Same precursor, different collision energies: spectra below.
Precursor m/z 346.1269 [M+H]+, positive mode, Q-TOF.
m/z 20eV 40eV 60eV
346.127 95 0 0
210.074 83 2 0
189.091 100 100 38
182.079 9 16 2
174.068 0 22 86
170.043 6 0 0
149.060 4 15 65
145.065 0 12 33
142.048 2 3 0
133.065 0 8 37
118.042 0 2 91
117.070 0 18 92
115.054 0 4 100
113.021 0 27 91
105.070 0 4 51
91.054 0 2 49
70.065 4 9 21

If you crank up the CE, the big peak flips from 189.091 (C12H13O2+) to 115.054 (C9H7+).
Fragments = 210.074 C8H11F3NO2+, 189.091 C12H13O2+, 182.079 C7H11F3NO+, 174.068 C11H10O2+, 149.060 C9H9O2+, 145.065 C10H9O+, 133.065 C9H9O+, 118.042 C8H6O+
Formula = C16H18F3NO4
Smiles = O=C(COCC(F)(F)F)N1CCCC1c1cccc2c1OCCO2
